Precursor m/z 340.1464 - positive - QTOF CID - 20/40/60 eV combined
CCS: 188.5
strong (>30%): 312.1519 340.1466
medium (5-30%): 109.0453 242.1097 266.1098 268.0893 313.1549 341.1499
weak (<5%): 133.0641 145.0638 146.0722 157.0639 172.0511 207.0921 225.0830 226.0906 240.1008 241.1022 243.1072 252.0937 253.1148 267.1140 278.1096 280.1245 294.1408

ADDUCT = [M+H]+
FORMULA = C19H18FN3O2
SMILES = c1(NC(=O)C2CCCO2)ccc2[nH]c(Cc3ccccc3F)nc2c1
